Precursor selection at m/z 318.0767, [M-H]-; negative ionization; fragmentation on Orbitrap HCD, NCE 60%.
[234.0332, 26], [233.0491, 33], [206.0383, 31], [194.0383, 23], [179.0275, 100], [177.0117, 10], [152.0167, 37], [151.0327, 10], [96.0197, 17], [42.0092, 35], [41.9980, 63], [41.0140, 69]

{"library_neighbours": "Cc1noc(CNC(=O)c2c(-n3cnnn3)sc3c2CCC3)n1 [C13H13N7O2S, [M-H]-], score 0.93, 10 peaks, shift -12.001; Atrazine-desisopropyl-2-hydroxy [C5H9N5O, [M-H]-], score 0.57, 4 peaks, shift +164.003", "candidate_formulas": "C13H14N5O3P (+1.7 ppm), C12H15F6NS (+3.2 ppm), C12H10FN7O3 (+3.3 ppm), C12H13N7O2S (-3.7 ppm), C9H15Cl2N9 (+3.9 ppm); 33 CHNOPSFCl formulas within 5 ppm", "formula": "C12H13N7O2S", "diagnostic_ions": "41.9980 = cyanate", "groups": "amide, thiophene", "smiles": "n1ncn(-c2sc(C)c(C)c2C(=O)NCc2nc(C)no2)n1"}
